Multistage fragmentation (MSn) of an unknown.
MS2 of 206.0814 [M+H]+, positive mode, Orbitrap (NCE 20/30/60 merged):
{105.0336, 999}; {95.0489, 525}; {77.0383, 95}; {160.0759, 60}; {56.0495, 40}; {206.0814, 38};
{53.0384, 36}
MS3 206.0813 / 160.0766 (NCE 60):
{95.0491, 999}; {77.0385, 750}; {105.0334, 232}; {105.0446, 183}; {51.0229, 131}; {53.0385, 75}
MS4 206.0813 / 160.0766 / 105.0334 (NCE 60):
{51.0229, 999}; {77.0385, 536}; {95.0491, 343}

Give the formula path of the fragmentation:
C11H12NO3+, minus CH2O2 gives C10H10NO+, minus C3H5N gives C7H5O+
FORMULA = C11H11NO3
SMILES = O=C(O)C1CCN1C(=O)c1ccccc1
